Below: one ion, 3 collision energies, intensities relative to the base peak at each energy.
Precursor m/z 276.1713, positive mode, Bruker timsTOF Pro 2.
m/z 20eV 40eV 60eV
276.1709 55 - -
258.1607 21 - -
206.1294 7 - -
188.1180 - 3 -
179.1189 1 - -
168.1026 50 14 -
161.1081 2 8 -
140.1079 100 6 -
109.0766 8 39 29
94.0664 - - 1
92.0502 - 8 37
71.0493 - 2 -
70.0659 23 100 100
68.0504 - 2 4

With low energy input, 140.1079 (C8H14NO+) is the prominent product ion; with high energy input, 70.0659 (C4H8N+) is.
Adduct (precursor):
[M+H]+
What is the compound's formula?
C15H21N3O2
Putative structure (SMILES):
CCCC(=O)N1CCCC1C(=O)Nc1cccc(C)n1
